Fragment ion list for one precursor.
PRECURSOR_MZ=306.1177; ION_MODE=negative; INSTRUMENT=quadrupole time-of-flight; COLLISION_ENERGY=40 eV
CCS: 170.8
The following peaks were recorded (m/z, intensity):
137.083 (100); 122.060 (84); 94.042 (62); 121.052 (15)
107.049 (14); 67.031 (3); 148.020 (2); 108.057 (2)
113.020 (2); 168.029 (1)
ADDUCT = [M-H]-
FORMULA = C14H15F2N5O
NAME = 1-[(2,5-difluorophenyl)methyl]-3-[4-(dimethylamino)pyrimidin-5-yl]urea
SMILES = CN(C)c1ncncc1NC(=O)NCc1cc(F)ccc1F
